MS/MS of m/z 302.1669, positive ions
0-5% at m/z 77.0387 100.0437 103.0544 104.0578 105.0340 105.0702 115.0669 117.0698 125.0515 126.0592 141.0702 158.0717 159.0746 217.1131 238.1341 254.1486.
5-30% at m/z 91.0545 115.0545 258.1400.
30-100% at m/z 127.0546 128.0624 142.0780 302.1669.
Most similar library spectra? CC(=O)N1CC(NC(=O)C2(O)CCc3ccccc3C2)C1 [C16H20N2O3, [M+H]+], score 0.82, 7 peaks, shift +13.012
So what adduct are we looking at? [M+H]+
Exact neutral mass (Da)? 301.1590
So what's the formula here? C17H20FN3O
Identify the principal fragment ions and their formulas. 142.0780 C6H9FN3+, 128.0624 C5H7FN3+, 127.0546 C10H7+
Characteristic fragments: 77.0387 = phenyl
Proposed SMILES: CCc1ncnc(NCC2(c3ccccc3)CC(O)C2)c1F
Instrument: Bruker timsTOF Pro 2
CE: stepped 20/40/60 eV
CCS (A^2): 173.7
